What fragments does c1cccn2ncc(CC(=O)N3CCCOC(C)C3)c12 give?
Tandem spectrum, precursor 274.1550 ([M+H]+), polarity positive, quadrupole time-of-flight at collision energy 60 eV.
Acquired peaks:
strong (>30%): 104.050 131.061 78.034
medium (5-30%): 132.045
weak (<5%): 77.039
